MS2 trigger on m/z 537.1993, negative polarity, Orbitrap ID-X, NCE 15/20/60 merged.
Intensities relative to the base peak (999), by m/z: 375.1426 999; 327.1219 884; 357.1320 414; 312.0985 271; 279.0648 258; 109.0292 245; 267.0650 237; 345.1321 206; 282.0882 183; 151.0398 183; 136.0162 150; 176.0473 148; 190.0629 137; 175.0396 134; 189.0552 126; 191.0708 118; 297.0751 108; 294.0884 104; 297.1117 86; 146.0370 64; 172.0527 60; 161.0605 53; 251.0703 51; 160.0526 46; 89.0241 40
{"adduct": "[M-H]-", "formula": "C26H34O12", "smiles": "Oc1ccc(C(O)C2COC(c3ccc(OC4OC(CO)C(O)C(O)C4O)c(OC)c3)C2CO)cc1OC", "reported_from": "Saussurea laniceps"}
